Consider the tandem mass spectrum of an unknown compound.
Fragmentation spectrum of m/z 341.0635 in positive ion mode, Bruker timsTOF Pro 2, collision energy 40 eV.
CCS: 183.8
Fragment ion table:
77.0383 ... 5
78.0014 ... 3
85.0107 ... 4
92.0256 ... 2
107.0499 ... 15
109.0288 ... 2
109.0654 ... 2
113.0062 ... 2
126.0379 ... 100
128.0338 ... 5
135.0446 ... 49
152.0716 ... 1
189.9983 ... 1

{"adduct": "[M+H]+", "diagnostic_ions": "135.0446 = methylenedioxybenzyl or methoxybenzoyl, 77.0383 = phenyl", "formula": "C14H16N2O4S2", "smiles": "CNS(=O)(=O)c1ccc(CNC(=O)c2cccc(OC)c2)s1"}
